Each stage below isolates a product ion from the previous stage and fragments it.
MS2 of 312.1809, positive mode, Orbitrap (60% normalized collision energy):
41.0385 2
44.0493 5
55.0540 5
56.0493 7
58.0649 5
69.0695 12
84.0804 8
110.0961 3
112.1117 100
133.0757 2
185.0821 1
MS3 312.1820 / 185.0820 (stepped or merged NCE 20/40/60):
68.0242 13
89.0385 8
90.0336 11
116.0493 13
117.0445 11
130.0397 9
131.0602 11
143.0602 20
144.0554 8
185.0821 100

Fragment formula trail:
C17H22N5O+, minus C7H13NO gives C10H9N4+
{"adduct": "[M+H]+", "formula": "C17H21N5O", "smiles": "c12ccccc1c(-c1noc(C)n1)nn2CCN1CCCCC1", "name": "3-(5-METHYL-1,2,4-OXADIAZOL-3-YL)-1-[2-(PIPERIDIN-1-YL)ETHYL]-1H-INDAZOLE"}
